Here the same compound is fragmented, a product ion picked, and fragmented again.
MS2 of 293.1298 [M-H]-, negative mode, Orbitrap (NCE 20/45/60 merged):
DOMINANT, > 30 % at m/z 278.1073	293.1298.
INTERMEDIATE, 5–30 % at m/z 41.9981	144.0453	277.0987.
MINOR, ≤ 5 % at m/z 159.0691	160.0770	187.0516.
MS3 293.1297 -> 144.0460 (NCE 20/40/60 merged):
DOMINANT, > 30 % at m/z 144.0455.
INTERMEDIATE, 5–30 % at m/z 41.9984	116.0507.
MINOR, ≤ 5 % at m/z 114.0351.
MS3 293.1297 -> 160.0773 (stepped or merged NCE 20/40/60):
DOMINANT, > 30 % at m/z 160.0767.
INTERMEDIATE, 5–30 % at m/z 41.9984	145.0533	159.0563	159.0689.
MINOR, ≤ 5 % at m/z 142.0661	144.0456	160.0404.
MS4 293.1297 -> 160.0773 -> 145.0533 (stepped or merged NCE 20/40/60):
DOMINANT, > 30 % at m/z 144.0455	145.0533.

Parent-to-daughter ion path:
C18H17N2O2- -(C9H11NO)-> C9H6NO-
C18H17N2O2- -(C8H7NO)-> C10H10NO- -(CH3)-> C9H7NO-
Formula	C18H18N2O2
Smiles	CC1(C)C(=O)Nc2cc(C(=O)NCc3ccccc3)ccc21
